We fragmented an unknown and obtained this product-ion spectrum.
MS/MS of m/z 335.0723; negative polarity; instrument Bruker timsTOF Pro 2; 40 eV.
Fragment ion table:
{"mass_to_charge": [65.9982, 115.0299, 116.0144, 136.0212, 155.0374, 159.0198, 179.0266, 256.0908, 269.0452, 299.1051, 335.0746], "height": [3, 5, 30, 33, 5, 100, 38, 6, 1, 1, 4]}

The [M-H]- assignment implies a neutral mass of 335.0723 + 1.0073 = 336.0796 Da.
Of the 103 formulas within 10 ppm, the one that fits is C15H14ClFN4O2 (+1.9 ppm, RDBE 10).
Key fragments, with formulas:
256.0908 C14H11FN3O-, loss of CH2ClNO
159.0198 C8H3N2O2-, loss of C7H10ClFN2
136.0212 C7H3FNO-, loss of C8H10ClN3O
116.0144 C7H2NO-, loss of C8H11ClFN3O
115.0299 C7H3N2-, loss of C8H10ClFN2O2
Fragmentation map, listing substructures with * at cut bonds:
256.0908 *c1ccc(NC(=O)c2nc(C(C)C)ncc2*)cc1F
159.0198 *C(=O)Nc1ccc(C(N)=O)c(*)c1
136.0212 *c1ccc(C(N)=O)c(F)c1
116.0144 *c1ccc(C(N)=O)c(*)c1
In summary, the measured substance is CC(C)c1ncc(Cl)c(C(=O)Nc2ccc(C(N)=O)c(F)c2)n1, of composition C15H14ClFN4O2.
